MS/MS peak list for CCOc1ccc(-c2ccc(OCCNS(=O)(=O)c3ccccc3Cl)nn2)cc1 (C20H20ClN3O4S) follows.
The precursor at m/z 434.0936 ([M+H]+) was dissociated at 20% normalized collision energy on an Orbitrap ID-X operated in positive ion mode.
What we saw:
>30%: 218.0037 [C8H9ClNO2S+], 217.0972 [C12H13N2O2+]
5-30%: 434.0933 [C20H21ClN3O4S+], 174.9615 [C6H4ClO2S+]
